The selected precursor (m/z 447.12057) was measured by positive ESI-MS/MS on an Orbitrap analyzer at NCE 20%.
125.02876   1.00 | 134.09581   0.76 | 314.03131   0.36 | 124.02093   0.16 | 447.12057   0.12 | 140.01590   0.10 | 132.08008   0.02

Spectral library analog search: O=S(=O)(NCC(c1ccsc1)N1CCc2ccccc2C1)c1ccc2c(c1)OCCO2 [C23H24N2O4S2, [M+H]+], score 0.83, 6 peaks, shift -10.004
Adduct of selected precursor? [M+H]+
Formulas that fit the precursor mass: C22H23FN2O3S2 (-0.3 ppm), C25H14N6O3 (+1.2 ppm), C24H27ClO2S2 (-1.8 ppm), C24H18F4O4 (-1.9 ppm), C12H24ClF5N6S2 (+4.6 ppm); 161 CHNOPSFCl formulas within 5 ppm
Molecular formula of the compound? C22H23FN2O3S2
State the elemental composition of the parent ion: C22H24FN2O3S2+
Top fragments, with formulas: 314.03131 C13H13FNO3S2+, 140.01590 C6H6NOS+, 134.09581 C9H12N+, 125.02876 C6H7NS+, 124.02093 C6H6NS+
Structure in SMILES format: COc1ccc(F)cc1S(=O)(=O)NCC(c1cccs1)N1CCc2ccccc2C1
